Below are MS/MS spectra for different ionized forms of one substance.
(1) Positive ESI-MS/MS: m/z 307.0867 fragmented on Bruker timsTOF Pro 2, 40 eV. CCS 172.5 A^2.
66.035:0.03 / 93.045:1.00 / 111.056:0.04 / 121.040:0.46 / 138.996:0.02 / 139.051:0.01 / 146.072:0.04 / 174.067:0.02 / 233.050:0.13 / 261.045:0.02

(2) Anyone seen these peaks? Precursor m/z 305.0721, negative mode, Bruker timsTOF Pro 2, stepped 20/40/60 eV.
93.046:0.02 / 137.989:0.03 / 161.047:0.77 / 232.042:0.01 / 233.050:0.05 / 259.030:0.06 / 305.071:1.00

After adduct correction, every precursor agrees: 306.0794 from 307.0867 as [M+H]+, 306.0794 from 305.0721 as [M-H]-.
- Molecular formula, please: C13H14N4O3S
- Which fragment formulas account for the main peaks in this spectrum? from the [M+H]+ precursor, 233.050 C10H9N4OS+; 121.040 C6H5N2O+; 93.045 C5H5N2+
- Any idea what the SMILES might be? CCOC(=O)Cc1csc(NC(=O)c2cnc(C)cn2)n1
